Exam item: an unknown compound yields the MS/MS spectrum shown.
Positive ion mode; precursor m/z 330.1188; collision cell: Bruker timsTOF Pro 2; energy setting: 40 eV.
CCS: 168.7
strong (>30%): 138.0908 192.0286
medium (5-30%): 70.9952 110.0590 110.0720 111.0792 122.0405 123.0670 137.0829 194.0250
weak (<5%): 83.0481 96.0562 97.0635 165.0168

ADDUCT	[M+H]+
FORMULA	C16H16FN5S
GROUPS	tertiary amine; benzene ring; thiazole; aryl fluoride
SMILES	c1sc(-c2ccc(F)cc2)nc1CN1CCn2c(C)nnc2C1
